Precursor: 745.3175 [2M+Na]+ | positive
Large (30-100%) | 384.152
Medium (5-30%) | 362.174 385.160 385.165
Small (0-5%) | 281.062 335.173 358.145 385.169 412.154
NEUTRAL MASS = 361.1638
FORMULA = C18H23N3O5
INSTRUMENT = Bruker timsTOF Pro 2
COLLISION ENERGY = 40 eV
CCS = 254.1
